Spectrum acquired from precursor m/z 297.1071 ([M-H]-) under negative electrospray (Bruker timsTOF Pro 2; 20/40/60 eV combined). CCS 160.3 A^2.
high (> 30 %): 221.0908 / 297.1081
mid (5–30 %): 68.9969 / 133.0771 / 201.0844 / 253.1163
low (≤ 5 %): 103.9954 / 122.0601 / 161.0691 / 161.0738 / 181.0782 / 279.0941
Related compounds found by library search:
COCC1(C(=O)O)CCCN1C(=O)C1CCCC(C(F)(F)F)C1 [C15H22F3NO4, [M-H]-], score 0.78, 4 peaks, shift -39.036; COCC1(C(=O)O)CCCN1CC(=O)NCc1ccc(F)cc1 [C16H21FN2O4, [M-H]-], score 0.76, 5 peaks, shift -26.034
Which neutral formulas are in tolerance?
C11H17F3N2O4 (+1.1 ppm), C14H19FN2O2S (-2.5 ppm), C9H14F4N6O (-7.2 ppm), C9H17ClF2N6O (+7.8 ppm); 39 CHNOPSFCl formulas within 10 ppm
Formula:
C11H17F3N2O4
What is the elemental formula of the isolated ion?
C11H16F3N2O4-
Loss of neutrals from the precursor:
CO2 (carbon dioxide) to 253.1163
Enter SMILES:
COCC1(C(=O)O)CCCN1CC(=O)NCC(F)(F)F
